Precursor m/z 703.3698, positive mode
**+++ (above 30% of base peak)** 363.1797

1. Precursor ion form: [2M+Na]+
2. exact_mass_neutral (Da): 340.1899
3. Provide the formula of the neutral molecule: C19H24N4O2
4. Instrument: Bruker timsTOF Pro 2
5. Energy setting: 20 eV
6. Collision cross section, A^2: 270.2
